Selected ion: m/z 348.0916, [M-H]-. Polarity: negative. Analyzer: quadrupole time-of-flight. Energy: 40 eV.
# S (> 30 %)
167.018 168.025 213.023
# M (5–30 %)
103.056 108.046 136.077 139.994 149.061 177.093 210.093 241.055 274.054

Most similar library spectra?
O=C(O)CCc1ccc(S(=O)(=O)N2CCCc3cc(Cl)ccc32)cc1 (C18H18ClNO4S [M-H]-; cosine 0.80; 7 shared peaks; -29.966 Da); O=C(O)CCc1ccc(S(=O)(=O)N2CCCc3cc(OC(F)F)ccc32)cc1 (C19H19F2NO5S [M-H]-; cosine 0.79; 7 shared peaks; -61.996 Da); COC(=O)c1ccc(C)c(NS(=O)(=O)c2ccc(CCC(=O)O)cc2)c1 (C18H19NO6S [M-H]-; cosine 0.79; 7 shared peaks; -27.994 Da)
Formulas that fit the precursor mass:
C17H19NO5S (+1.4 ppm), C11H22Cl2FN3O4 (+5.0 ppm), C11H19ClF3N3O4 (-7.9 ppm); 86 CHNOPSFCl formulas within 10 ppm
Elemental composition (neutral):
C17H19NO5S
Main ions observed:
213.023 C9H9O4S-; 168.025 C8H8O2S-; 167.018 C8H7O2S-; 149.061 C9H9O2-; 139.994 C6H4O2S-; 136.077 C8H10NO-; 108.046 C6H6NO-; 103.056 C8H7-
Identify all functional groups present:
carboxylic acid; aniline nitrogen; sulfonamide; benzene ring
Resolved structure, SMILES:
c1cc(CCC(=O)O)ccc1S(=O)(=O)Nc1ccccc1OCC
What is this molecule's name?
3-{4-[(2-ethoxyphenyl)sulfamoyl]phenyl}propanoic acid
